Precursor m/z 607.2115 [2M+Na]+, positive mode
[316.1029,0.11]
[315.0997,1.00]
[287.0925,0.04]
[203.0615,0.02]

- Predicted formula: C12H16N6OS
- Functional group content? amide; piperidine; thiazole
- Deduced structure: Cc1csc(C2CCCCN2C(=O)Cn2cnnn2)n1
- MS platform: Bruker timsTOF Pro 2
- Which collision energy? 20/40/60 eV combined
- Collision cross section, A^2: 221.1
